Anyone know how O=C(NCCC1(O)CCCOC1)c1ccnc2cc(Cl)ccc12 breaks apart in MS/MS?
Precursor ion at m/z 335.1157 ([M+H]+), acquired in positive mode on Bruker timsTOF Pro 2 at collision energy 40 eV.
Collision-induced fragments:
Strong [> 30 %]:
164.119 / 219.032 / 190.006 / 207.124 / 163.019 / 164.027 / 162.011
Medium [5–30 %]:
335.117 / 207.032 / 289.074 / 208.016 / 111.080 / 180.022 / 317.105 / 110.072
